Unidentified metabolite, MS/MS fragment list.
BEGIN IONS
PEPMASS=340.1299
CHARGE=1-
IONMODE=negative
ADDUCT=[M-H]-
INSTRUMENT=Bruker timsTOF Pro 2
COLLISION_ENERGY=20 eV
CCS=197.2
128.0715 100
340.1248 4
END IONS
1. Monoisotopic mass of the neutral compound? 341.1376
2. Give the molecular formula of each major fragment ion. 128.0715 C6H10NO2-
3. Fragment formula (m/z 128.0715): C6H10NO2-
4. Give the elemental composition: C18H19N3O4
5. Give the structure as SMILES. O=C(O)C1CCN(C(=O)Nc2ccnc(Oc3ccccc3)c2)CC1
